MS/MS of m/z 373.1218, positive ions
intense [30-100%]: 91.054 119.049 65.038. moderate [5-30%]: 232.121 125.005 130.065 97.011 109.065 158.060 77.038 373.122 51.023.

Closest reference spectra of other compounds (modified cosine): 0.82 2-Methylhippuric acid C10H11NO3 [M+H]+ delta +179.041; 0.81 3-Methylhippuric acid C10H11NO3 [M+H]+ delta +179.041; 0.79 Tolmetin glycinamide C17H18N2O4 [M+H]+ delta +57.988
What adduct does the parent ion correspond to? [M+H]+
What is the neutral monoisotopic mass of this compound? 372.1144
What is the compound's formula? C19H20N2O4S
What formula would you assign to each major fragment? 232.121 C13H16N2O2+, 158.060 C10H8NO+, 130.065 C9H8N+, 125.005 C6H5OS+, 97.011 C5H5S+, 91.054 C7H7+, 77.038 C6H5+
Degree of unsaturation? 11
Which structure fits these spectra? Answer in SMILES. c1ccccc1S(=O)(=O)c1nc(-c2ccccc2C)oc1NCCOC
Instrument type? Orbitrap ID-X, MSn scans merged into one pseudo-MS2
Energy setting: stepped or merged NCE 15/20/40/60
